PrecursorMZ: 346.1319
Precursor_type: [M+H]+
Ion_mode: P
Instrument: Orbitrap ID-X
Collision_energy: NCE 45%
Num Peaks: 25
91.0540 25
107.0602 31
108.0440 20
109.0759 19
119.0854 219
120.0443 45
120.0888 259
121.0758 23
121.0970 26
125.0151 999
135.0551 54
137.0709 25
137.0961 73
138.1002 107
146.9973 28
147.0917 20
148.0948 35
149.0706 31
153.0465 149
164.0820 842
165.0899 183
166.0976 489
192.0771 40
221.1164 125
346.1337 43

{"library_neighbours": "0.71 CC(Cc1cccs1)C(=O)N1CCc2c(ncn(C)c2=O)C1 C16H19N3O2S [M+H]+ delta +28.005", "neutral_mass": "345.1244", "formula": "C18H20ClN3O2", "groups": "amide; benzene ring; aryl chloride", "smiles": "CC(Cc1cccc(Cl)c1)C(=O)N1CCc2nn(C)c(=O)cc2C1"}
